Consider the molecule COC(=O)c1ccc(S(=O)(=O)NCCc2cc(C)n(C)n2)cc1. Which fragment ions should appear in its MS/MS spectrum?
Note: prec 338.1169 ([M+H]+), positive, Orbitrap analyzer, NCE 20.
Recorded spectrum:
below 5%: 109.0754 [C6H9N2+] | 5-30%: 137.0941 [C7H11N3+], 123.0910 [C7H11N2+] | above 30% of base peak: 338.1166 [C15H20N3O4S+]
